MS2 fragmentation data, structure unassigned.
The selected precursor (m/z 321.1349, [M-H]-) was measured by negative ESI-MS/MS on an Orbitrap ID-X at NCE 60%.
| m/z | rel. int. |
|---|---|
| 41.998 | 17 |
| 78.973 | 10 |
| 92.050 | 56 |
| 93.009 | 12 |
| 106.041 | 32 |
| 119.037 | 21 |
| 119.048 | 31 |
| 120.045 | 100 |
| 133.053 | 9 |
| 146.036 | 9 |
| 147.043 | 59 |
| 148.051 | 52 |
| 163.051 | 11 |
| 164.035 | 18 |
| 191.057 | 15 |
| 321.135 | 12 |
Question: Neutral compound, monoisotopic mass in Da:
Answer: 322.1430
Question: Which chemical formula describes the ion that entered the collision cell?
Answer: C18H17N4O2-
Question: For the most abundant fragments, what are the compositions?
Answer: 191.057 C8H7N4O2-; 148.051 C7H6N3O-; 147.043 C7H5N3O-; 146.036 C7H4N3O-; 119.048 C6H5N3-; 106.041 C5H4N3-; 41.998 CNO-
Question: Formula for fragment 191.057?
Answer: C8H7N4O2-
Question: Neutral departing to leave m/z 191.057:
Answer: C10H10
Question: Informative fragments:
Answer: 41.998 = cyanate
Question: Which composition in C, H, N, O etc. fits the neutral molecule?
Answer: C18H18N4O2
Question: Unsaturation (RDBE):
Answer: 12
Question: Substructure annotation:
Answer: amide; benzene ring; pyrrolidine; pyrazole; pyrimidine
Question: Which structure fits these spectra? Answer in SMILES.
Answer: Cc1cc2[nH]c(=O)c(C(=O)N3CCC(c4ccccc4)C3)cn2n1
